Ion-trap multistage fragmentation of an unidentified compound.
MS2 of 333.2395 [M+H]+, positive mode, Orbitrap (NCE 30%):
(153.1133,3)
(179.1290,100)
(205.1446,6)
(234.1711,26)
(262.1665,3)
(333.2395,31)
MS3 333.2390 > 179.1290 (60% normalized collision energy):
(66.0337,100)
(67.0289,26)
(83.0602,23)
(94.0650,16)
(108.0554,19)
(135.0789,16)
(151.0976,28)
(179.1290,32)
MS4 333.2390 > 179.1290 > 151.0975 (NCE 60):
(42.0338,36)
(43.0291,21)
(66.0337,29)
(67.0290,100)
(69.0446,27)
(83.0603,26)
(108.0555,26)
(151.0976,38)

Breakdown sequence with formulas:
C17H29N6O+ -(C8H14N2O)-> C9H15N4+ -(C2H4)-> C7H11N4+
- Top-ranked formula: C17H28N6O
- Can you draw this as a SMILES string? CCNc1cc(C)nc(N2CCN(CC(=O)N3CCCC3)CC2)n1
